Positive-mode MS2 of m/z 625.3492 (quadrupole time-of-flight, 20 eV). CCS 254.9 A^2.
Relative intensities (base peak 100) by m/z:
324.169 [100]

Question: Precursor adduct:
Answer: [2M+Na]+
Question: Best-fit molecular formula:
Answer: C17H23N3O2
Question: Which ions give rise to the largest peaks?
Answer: 324.169 C17H23N3NaO2+
